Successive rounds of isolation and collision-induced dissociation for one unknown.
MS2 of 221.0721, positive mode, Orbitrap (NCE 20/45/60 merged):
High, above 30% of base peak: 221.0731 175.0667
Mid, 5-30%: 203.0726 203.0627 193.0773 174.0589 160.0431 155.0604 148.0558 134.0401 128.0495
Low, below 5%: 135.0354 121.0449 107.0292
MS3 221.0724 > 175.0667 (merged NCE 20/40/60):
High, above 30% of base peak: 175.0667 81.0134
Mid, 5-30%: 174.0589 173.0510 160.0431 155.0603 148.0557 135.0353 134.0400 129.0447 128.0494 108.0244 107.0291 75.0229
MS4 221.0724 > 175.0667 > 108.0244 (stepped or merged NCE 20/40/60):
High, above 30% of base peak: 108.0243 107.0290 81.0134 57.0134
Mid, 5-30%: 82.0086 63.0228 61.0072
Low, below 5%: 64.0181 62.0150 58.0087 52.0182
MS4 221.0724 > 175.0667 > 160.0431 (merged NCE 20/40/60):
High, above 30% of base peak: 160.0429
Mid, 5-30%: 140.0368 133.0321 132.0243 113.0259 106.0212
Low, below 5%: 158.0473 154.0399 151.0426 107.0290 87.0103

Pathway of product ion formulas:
C11H10FN2O2+ -(CH2O2)-> C10H8FN2+ -(CH3)-> C9H5FN2+
{"adduct": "[M+H]+", "formula": "C11H9FN2O2", "smiles": "Cc1nc2cc(F)cc(C(=O)O)c2nc1C"}
